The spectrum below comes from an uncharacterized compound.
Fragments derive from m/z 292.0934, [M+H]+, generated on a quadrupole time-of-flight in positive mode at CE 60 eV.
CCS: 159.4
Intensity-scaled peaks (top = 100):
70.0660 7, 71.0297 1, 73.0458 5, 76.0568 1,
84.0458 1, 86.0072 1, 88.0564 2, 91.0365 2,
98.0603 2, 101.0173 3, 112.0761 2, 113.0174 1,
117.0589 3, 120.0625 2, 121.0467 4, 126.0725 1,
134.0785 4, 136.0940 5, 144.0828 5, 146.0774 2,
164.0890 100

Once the [M+H]+ adduct is accounted for, M = 292.0934 - 1.0073 = 291.0861 Da.
Mass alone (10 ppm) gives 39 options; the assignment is C11H15F2N3O2S, error +2.8 ppm, RDBE 5.
Peak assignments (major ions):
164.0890 C7H12F2NO+, loss of C4H4N2OS
144.0828 C7H11FNO+, loss of C4H5FN2OS
136.0940 C6H12F2N+, loss of C5H4N2O2S
73.0458 C4H6F+, loss of C7H10FN3O2S
70.0660 C4H8N+, loss of C7H8F2N2O2S
Annotated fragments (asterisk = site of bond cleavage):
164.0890 *CN1CCOC(C)(C(F)F)C1
Structure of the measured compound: 2-[2-(difluoromethyl)-2-methylmorpholin-4-yl]-N-(1,3-thiazol-2-yl)acetamide, C11H15F2N3O2S, CC1(C(F)F)CN(CC(=O)Nc2nccs2)CCO1.
